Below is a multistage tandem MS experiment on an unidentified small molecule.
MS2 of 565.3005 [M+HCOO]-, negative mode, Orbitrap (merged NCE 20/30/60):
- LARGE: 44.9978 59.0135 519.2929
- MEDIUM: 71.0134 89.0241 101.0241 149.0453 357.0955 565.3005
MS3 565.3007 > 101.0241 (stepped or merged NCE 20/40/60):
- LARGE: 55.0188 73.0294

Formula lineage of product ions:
C30H45O10- -(C26H40O7)-> C4H5O3-
FORMULA	C29H44O8
CLASS	Lipids and lipid-like molecules > Steroids and steroid derivatives > Steroid lactones
NP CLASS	Terpenoids / Steroids
NAME	Evomonoside
SMILES	CC1OC(OC2CCC3(C)C(CCC4C3CCC3(C)C(C5=CC(=O)OC5)CCC43O)C2)C(O)C(O)C1O
REPORTED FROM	Erysimum marshallii, Thevetia peruviana, Thevetia ahouai
